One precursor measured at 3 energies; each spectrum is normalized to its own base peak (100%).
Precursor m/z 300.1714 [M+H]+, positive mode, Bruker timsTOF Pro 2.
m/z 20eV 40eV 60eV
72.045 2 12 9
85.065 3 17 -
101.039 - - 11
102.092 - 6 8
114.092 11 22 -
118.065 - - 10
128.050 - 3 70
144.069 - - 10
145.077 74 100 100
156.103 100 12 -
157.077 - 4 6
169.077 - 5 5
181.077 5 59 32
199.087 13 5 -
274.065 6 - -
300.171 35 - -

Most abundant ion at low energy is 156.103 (C8H14NO2+); at high energy it is 145.077 (C9H9N2+).
Annotate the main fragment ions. 199.087 C12H11N2O+; 181.077 C12H9N2+; 156.103 C8H14NO2+; 145.077 C9H9N2+; 128.050 C9H6N+; 114.092 C6H12NO+; 85.065 C5H9O+; 72.045 C3H6NO+. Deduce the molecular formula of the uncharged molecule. C17H21N3O2. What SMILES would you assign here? c1ccc(NC(=O)CCNC(=O)C(C)(C)C)c2ncccc12.
